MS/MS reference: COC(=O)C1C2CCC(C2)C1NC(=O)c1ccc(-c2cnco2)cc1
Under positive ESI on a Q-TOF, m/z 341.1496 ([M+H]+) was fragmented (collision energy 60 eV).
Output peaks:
65.039   56 [C5H5+]; 89.039   999 [C7H5+]; 93.034   284 [C6H5O+]; 116.050   357 [C8H6N+]; 117.034   159 [C8H5O+]; 121.065   123 [C8H9O+]; 144.045   237 [C9H6NO+]; 172.040   493 [C10H6NO2+]
